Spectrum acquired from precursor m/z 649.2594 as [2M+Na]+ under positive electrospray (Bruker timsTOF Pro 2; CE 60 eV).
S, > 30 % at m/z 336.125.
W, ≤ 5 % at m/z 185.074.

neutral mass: 313.1348
formula: C15H23NO4S
